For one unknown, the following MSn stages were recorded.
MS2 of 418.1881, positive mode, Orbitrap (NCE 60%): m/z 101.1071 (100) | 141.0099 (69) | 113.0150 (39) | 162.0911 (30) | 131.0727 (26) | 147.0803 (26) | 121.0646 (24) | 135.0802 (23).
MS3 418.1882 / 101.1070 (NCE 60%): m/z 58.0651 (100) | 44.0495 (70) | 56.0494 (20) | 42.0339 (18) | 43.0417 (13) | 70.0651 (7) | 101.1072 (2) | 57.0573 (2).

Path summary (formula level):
C22H29ClN3O3+, minus C17H16ClNO3 gives C5H13N2+
Question: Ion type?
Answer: [M+H]+
Question: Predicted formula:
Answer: C22H28ClN3O3
Question: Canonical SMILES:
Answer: Clc1ccc(OCC(=O)NCC(c2ccc(OC)cc2)N2CCN(C)CC2)cc1
